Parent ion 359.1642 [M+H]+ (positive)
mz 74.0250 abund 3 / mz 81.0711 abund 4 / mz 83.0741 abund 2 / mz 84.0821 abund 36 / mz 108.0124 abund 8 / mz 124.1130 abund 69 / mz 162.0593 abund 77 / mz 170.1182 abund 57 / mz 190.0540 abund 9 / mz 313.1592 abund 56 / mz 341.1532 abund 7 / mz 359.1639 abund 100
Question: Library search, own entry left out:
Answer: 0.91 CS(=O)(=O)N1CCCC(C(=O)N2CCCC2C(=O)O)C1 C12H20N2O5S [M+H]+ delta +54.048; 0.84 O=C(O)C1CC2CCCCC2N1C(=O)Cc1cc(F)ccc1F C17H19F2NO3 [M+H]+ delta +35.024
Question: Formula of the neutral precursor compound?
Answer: C16H26N2O5S
Question: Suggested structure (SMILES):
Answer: C1CCCC2C1CC(C(=O)O)N2C(=O)C1CCCN(S(C)(=O)=O)C1
Question: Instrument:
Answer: Bruker timsTOF Pro 2
Question: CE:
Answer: stepped 20/40/60 eV
Question: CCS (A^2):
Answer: 181.6
